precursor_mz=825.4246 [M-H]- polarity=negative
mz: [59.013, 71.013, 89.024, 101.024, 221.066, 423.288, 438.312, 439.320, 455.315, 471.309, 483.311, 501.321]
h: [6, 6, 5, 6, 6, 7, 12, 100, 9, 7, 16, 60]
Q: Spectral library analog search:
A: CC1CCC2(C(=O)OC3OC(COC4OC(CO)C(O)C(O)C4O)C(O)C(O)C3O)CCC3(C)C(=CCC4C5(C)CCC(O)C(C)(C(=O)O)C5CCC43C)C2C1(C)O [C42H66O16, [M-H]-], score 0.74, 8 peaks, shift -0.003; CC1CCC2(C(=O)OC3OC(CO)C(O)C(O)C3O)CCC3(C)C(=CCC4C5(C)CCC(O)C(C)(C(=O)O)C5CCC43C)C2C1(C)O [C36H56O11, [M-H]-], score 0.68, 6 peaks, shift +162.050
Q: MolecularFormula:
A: C42H66O16
Q: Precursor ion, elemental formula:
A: C42H65O16-
Q: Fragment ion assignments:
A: 501.321 C30H45O6-; 483.311 C30H43O5-; 439.320 C29H43O3-
Q: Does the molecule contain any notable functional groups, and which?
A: carboxylic acid; ester; alcohol; glycoside
Q: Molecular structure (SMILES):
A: CC1(C)CCC2(C(=O)OC3OC(COC4OC(CO)C(O)C(O)C4O)C(O)C(O)C3O)CCC3(C)C(=CCC4C5(C)CCC(O)C(C)(C(=O)O)C5CCC43C)C2C1O
Q: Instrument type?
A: Orbitrap ID-X
Q: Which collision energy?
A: NCE 45%
